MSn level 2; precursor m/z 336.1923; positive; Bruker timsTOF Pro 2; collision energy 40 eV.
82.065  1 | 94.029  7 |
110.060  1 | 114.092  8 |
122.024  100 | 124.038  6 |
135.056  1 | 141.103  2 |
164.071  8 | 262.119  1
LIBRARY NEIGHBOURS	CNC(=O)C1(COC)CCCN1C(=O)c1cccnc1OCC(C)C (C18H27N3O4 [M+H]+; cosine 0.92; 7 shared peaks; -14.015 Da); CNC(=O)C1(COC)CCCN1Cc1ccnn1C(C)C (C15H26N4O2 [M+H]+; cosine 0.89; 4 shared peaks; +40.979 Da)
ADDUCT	[M+H]+
FORMULA	C17H25N3O4
FRAGMENTS	164.071 C9H10NO2+; 124.038 C6H6NO2+; 122.024 C6H4NO2+; 114.092 C6H12NO+; 94.029 C5H4NO+
GROUPS	amide, methoxy, pyridine, pyrrolidine
SMILES	CNC(=O)C1(COC)CCCN1C(=O)c1cccnc1OC(C)C
